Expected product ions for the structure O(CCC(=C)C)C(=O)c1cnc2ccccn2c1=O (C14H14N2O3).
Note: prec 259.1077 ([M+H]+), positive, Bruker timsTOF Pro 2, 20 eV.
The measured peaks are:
(78.0338,0.02); (105.0449,0.05); (147.0560,0.75) <C8H7N2O+>; (173.0352,0.07) <C9H5N2O2+>; (191.0461,1.00) <C9H7N2O3+>; (259.1083,0.88) <C14H15N2O3+>
Collision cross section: 161.7
